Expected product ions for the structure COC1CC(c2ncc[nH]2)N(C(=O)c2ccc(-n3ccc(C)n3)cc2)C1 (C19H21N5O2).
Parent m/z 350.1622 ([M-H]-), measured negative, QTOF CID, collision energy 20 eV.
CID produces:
**Strong, >30%** 200.0826 [C11H10N3O-] 318.1365 [C18H16N5O-]
**Medium, 5-30%** 105.0467 [C6H5N2-] 182.0719 [C11H8N3-] 350.1627 [C19H20N5O2-]
**Weak, <5%** 141.0459 [C9H5N2-]
CCS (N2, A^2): 192.6
